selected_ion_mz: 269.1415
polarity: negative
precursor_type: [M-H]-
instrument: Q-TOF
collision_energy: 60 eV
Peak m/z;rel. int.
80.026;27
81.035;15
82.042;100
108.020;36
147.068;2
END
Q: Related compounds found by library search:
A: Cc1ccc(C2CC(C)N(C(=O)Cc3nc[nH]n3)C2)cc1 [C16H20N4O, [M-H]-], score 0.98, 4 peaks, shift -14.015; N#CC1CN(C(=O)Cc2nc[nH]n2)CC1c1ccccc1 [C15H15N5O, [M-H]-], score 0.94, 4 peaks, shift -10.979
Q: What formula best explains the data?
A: C15H18N4O
Q: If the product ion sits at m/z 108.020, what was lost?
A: C11H15N
Q: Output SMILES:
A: CC1CC(c2ccccc2)CN1C(=O)Cc1nc[nH]n1
